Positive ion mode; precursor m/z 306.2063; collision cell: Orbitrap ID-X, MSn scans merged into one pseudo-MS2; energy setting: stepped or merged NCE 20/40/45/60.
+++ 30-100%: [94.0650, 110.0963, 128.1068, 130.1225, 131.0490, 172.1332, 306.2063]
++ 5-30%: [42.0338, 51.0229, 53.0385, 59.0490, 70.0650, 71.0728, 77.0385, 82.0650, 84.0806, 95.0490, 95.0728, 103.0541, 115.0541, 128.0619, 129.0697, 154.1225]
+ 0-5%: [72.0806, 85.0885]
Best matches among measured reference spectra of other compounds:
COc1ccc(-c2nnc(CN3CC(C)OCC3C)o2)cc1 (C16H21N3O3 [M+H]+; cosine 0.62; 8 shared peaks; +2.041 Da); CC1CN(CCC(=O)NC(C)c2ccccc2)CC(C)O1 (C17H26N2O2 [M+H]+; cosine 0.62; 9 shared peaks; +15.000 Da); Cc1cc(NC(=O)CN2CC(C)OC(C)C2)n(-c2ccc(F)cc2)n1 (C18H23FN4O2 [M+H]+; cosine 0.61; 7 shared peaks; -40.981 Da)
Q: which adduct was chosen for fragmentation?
[M+H]+
Empirical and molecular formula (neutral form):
C18H27NO3
Annotate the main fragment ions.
131.0490 C9H7O+; 130.1225 C7H16NO+; 128.1068 C7H14NO+; 110.0963 C7H12N+; 94.0650 C6H8N+
Double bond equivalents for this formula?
6
Annotated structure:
C=CCc1ccccc1OCC(O)CN1CC(C)OC(C)C1
